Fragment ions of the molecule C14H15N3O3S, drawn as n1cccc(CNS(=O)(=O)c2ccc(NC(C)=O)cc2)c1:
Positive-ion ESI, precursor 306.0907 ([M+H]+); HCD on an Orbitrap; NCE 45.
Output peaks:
-----
79.0415 0.274
92.0494 0.273
107.0603 0.943
108.0681 0.423
156.0113 0.245
264.0804 1.000
288.0805 0.400
306.0911 0.124
-----
